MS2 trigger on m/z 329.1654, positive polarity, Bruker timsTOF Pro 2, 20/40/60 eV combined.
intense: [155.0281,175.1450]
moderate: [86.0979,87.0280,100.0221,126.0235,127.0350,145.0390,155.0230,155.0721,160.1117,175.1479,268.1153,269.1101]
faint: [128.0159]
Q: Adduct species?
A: [M+H]+
Q: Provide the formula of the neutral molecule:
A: C14H24N4O3S
Q: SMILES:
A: Cc1nc(NC(=O)NC(CC(C)C)C(=O)NCCO)sc1C
Q: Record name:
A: (2S)-2-{[(4,5-dimethyl-1,3-thiazol-2-yl)carbamoyl]amino}-N-(2-hydroxyethyl)-4-methylpentanamide
